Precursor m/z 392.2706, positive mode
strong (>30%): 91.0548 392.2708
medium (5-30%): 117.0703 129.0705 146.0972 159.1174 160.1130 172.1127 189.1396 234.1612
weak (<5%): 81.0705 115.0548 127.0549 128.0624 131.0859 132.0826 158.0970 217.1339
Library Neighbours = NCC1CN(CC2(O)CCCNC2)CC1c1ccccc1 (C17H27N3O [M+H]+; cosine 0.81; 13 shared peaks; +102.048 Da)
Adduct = [M+H]+
Formula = C25H33N3O
Diagnostic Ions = 91.0548 = benzyl/tropylium
Smiles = NCC1CN(CC(=O)NC(c2ccccc2)C2CCCC2)CC1c1ccccc1
Instrument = Bruker timsTOF Pro 2
Collision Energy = stepped 20/40/60 eV
Ccs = 206.3
